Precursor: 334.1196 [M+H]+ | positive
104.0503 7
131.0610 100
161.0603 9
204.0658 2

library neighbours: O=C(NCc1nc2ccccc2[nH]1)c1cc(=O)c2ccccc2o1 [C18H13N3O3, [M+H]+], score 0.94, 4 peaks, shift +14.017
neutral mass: 333.1113
formula: C19H15N3O3
precursor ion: C19H16N3O3+
fragments: 161.0603 C10H9O2+; 131.0610 C8H7N2+
smiles: Cc1ccc2oc(C(=O)NCc3nc4ccccc4[nH]3)cc(=O)c2c1
name: N-[(1H-1,3-benzodiazol-2-yl)methyl]-6-methyl-4-oxo-4H-chromene-2-carboxamide
instrument: Bruker timsTOF Pro 2
collision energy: 40 eV
ccs: 187.9
